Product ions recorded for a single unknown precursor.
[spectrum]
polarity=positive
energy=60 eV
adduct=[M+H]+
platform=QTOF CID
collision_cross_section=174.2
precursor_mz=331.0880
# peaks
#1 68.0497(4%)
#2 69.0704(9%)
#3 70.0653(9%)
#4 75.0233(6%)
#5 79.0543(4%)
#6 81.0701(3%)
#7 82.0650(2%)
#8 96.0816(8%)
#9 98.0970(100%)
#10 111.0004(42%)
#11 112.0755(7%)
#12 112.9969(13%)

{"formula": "C14H19ClN2O3S", "smiles": "CC(=O)N1CCC(CNS(=O)(=O)c2cccc(Cl)c2)CC1"}
